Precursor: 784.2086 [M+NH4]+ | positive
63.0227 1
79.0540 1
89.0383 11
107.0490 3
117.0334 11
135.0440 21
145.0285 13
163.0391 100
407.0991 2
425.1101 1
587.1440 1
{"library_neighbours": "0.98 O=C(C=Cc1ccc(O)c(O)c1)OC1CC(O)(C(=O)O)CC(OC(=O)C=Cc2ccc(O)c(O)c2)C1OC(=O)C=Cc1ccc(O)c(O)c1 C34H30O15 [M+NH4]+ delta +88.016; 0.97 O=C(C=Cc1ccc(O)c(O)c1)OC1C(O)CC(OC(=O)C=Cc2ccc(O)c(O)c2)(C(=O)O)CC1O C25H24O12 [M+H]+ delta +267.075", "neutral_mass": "766.1745", "formula": "C37H34O18", "class": "Organic acids and derivatives > Carboxylic acids and derivatives > Hexacarboxylic acids and derivatives", "smiles": "CC(C)C(=O)OC(C(=O)O)C(OC(=O)C=Cc1ccc(O)c(O)c1)C(OC(=O)C=Cc1ccc(O)c(O)c1)C(OC(=O)C=Cc1ccc(O)c(O)c1)C(=O)O", "instrument": "Orbitrap ID-X", "collision_energy": "NCE 15/20/60 merged"}
